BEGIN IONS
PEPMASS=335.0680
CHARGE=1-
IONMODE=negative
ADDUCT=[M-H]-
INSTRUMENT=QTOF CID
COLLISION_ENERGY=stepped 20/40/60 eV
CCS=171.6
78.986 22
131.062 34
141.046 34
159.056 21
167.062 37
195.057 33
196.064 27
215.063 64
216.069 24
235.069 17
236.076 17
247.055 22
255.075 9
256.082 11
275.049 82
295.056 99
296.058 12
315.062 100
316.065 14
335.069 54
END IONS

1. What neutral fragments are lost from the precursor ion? FH (hydrogen fluoride) to 315.062
2. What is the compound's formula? C13H15F3N2O3S
3. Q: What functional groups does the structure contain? amide, aniline nitrogen, sulfonamide, benzene ring, trifluoromethyl
4. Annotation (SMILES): CS(=O)(=O)N1CCc2c(NC(=O)CCC(F)(F)F)cccc21
